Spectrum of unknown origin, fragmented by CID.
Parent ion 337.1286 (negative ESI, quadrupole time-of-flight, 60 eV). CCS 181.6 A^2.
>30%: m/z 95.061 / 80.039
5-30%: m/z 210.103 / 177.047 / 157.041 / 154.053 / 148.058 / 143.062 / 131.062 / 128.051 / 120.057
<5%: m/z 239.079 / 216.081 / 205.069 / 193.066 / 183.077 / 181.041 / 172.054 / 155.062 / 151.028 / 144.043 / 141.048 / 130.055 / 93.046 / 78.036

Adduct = [M-H]-
Formula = C16H17F3N4O
Smiles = CCc1cc(C(=O)Nc2cccc3c2CN(CC(F)(F)F)C3)[nH]n1
